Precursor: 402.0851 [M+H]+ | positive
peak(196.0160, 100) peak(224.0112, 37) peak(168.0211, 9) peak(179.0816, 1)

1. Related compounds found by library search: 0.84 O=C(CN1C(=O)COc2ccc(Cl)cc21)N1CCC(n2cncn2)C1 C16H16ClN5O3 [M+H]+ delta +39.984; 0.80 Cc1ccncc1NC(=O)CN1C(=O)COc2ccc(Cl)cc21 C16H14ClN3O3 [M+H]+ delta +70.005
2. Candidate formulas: C19H16ClN3O5 (-0.1 ppm), C9H20Cl2F3N7OS (-0.2 ppm), C23H10F3N3O (+0.6 ppm), C20H11F4N3O2 (-2.3 ppm), C16H21FN3O2PS2 (-4.6 ppm); 100 CHNOPSFCl formulas within 5 ppm
3. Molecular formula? C19H16ClN3O5
4. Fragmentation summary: 196.0160 C9H7ClNO2+; 168.0211 C8H7ClNO+
5. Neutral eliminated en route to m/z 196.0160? C10H10N2O3
6. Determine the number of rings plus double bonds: 13
7. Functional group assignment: lactam; methoxy; benzene ring; aryl chloride
8. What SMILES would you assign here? COc1ccc(-c2noc(CN3C(=O)COc4ccc(Cl)cc43)n2)c(OC)c1
9. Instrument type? Orbitrap ID-X
10. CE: NCE 20
